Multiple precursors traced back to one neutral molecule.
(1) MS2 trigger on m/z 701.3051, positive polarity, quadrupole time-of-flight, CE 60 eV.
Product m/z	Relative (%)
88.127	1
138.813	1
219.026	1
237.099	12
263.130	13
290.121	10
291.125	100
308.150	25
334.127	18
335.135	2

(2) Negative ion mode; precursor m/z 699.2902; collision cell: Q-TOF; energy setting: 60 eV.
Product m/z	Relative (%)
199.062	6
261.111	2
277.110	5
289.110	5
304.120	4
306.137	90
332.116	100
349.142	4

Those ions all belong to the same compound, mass 350.1489 from 701.3051 as [2M+H]+, 350.1487 from 699.2902 as [2M-H]-.
1. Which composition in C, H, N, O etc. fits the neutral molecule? C18H18N6O2
2. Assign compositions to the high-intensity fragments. from the [2M+H]+ precursor, 308.150 C17H18N5O+, 291.125 C17H15N4O+, 263.130 C16H15N4+
3. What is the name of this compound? 4-[(carbamoylamino)methyl]-N-[3-(5-methyl-1H-1,2,4-triazol-3-yl)phenyl]benzamide
4. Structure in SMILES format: Cc1nc(-c2cccc(NC(=O)c3ccc(CNC(N)=O)cc3)c2)n[nH]1
